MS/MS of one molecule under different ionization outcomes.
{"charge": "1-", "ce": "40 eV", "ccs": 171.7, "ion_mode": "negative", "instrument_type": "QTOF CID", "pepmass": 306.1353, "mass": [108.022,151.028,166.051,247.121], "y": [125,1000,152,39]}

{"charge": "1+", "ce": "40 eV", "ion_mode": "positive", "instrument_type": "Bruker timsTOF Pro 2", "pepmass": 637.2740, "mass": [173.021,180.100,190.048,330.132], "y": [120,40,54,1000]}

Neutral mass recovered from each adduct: 307.1426 from 306.1353 as [M-H]-; 307.1424 from 637.2740 as [2M+Na]+.
Molecular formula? C16H21NO5
Write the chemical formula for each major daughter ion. from the [M-H]- precursor, 247.121 C14H17NO3-, 166.051 C8H8NO3-, 151.028 C7H5NO3-, 108.022 C6H4O2-
Assigned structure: COc1cccc(C(=O)NC2(CC(=O)O)CCCCC2)c1O
